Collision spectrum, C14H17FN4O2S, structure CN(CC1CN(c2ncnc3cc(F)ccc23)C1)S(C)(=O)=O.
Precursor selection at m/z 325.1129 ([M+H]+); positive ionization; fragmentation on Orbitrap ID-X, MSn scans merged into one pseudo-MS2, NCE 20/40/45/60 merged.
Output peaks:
- INTENSE, over 30%: 325.113 [C14H18FN4O2S+],176.062 [C9H7FN3+],202.077 [C11H9FN3+]
- MODERATE, 5 to 30%: 188.062 [C10H7FN3+],187.066 [C11H8FN2+],203.085,149.051 [C8H6FN2+],56.049 [C3H6N+],44.049 [C2H6N+],122.027 [C3H8NO2S+]
- FAINT, up to 5%: 147.035 [C8H4FN2+],122.040,175.067 [C10H8FN2+]
